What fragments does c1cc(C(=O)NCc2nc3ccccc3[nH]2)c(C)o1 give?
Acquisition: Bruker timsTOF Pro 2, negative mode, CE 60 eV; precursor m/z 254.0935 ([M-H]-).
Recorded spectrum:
Mz=146.072 | abundance=0.145 | label=C8H8N3-; Mz=142.040 | abundance=0.107; Mz=130.053 | abundance=0.574 | label=C8H6N2-; Mz=117.045 | abundance=1.000 | label=C7H5N2-
CCS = 182.4
